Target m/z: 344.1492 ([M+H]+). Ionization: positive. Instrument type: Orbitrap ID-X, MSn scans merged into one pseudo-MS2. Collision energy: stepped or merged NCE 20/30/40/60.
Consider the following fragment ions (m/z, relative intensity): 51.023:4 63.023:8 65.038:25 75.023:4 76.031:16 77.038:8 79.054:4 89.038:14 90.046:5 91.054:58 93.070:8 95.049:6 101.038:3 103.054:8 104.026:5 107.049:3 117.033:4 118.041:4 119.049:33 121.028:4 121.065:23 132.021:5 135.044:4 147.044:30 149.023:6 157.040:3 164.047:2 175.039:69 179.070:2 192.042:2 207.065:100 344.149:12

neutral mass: 343.1420
precursor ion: C19H22NO5+
fragments: 207.065 C11H11O4+; 175.039 C10H7O3+; 147.044 C9H7O2+; 119.049 C8H7O+; 91.054 C7H7+
diagnostic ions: 147.044 = coumaroyl acylium; 91.054 = benzyl/tropylium; 77.038 = phenyl
formula: C19H21NO5
rdbe: 10
class: Phenylpropanoids and polyketides > Cinnamic acids and derivatives
groups: amide; phenol; methoxy; benzene ring
name: N-Trans-Sinapoyltyramine
smiles: COc1cc(C=CC(=O)NCCc2ccc(O)cc2)cc(OC)c1O
reported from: Raphanus sativus, Lindera glauca
